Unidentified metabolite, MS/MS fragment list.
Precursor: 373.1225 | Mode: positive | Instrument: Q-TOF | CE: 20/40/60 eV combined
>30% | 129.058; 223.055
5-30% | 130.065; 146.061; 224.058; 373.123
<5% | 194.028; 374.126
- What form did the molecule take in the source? [M+H]+
- Peak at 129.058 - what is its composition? C9H7N+
- Provide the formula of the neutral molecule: C19H20N2O4S
- From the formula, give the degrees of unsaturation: 11
- Candidate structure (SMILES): COc1ccc(C(CO)N(C)S(=O)(=O)c2cccc3cnccc23)cc1
- So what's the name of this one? N-[2-hydroxy-1-(4-methoxyphenyl)ethyl]-N-methylisoquinoline-5-sulfonamide
